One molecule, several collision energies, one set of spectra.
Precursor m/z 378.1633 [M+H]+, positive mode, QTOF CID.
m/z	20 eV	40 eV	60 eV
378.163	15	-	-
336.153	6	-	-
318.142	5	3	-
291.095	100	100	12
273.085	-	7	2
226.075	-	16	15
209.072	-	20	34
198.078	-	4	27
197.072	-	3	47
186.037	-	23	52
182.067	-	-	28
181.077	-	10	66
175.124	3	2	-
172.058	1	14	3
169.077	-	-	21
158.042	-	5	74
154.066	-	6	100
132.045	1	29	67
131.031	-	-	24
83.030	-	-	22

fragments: 291.095 C15H13F2N2O2+, 198.078 C12H10N2O+, 186.037 C8H6F2NO2+, 158.042 C7H6F2NO+, 83.030 C2H5F2O+
formula: C19H21F2N3O3
smiles: O(CC(F)F)c1cc(C(=O)Nc2ccccc2CN(CC)C(C)=O)ccn1
